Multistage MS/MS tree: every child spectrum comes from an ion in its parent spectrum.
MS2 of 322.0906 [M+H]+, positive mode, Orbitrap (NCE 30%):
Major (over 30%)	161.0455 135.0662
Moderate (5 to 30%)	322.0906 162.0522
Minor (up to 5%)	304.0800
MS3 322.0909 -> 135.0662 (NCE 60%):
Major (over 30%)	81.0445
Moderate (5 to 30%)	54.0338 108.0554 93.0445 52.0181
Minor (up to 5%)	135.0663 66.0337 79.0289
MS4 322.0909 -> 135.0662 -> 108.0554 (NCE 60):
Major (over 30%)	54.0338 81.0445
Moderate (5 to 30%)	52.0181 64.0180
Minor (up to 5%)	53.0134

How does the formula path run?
C14H11F3N5O+ -(C8H4F3NO)-> C6H7N4+ -(CHN)-> C5H6N3+
Empirical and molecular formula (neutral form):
C14H10F3N5O
Assigned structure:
O=C(Nc1cccc(C(F)(F)F)c1)Nc1cccn2ncnc12
Identified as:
3-{[1,2,4]TRIAZOLO[1,5-A]PYRIDIN-8-YL}-1-[3-(TRIFLUOROMETHYL)PHENYL]UREA
